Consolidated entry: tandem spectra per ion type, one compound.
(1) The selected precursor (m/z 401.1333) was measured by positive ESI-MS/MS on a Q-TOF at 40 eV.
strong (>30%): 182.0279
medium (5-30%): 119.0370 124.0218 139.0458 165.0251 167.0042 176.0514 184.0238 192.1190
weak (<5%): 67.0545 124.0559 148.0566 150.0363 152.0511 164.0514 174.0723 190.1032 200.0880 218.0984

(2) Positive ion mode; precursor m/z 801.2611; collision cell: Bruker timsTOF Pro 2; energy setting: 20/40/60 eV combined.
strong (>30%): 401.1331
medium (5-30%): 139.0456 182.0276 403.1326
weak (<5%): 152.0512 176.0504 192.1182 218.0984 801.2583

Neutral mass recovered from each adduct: 400.1260 from 401.1333 as [M+H]+; 400.1269 from 801.2611 as [2M+H]+.
Formula: C21H21FN2O3S
Fragments: from the [M+H]+ precursor, 192.1190 C12H15FN+; 176.0514 C10H7FNO+; 124.0559 C7H7FN+; 124.0218 C6H6NS+; 119.0370 C7H5NO+
Smiles: CS(=O)c1ccc(NC(=O)C(=O)N2CC3(CCCC3)c3c(F)cccc32)cc1
